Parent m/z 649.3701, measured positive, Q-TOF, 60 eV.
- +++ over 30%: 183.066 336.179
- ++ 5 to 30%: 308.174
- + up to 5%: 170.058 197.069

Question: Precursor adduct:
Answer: [2M+Na]+
Question: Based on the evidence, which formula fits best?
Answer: C17H23N5O
Question: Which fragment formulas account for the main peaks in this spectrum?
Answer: 336.179 C17H23N5NaO+
Question: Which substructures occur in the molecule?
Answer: amide, benzene ring
Question: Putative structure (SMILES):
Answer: C1CCCCC1Cn1nnc(CN(C)C(=O)c2ccccc2)n1
